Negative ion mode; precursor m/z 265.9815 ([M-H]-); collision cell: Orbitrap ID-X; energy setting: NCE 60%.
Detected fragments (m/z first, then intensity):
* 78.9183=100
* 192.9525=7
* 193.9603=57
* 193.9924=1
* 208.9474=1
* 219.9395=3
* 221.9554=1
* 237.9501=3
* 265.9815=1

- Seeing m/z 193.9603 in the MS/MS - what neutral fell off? C3H4O2
- What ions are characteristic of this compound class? 78.9183 = bromide
- Predicted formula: C11H10BrNO2
- Which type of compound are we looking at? Indoles and derivatives
- Structural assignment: CCOC(=O)c1c[nH]c2cc(Br)ccc12
- So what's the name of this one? ethyl 6-bromo-1H-indole-3-carboxylate
